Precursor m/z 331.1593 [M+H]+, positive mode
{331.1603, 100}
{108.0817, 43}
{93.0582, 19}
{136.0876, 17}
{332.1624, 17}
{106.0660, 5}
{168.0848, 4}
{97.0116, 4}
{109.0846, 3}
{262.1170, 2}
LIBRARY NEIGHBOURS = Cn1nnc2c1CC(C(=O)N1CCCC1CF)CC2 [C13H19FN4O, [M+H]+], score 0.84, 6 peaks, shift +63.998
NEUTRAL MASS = 330.1514
FORMULA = C17H22N4OS
PRECURSOR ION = C17H23N4OS+
RDBE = 9
SMILES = c12nnn(C)c1CC(C(=O)N1CCC(c3ccsc3)CC1)CC2
INSTRUMENT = Bruker timsTOF Pro 2
COLLISION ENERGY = 20/40/60 eV combined
CCS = 185.2
